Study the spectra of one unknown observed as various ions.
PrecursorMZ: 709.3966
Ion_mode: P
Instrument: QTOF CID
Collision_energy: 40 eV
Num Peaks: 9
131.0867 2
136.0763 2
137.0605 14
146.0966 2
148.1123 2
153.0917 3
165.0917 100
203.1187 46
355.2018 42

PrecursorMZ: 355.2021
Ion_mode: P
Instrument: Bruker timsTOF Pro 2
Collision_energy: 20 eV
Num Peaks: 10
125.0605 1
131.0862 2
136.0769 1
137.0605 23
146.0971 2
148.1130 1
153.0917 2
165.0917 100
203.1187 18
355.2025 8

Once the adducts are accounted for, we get 354.1947 from 709.3966 as [2M+H]+; 354.1948 from 355.2021 as [M+H]+.
1. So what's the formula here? C21H26N2O3
2. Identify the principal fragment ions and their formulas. from the [2M+H]+ precursor, 355.2018 C21H27N2O3+; 203.1187 C12H15N2O+; 165.0917 C10H13O2+; 137.0605 C8H9O2+
3. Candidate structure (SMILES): CCOc1ccc(CNC(=O)NC2Cc3ccccc3C2C)cc1OC
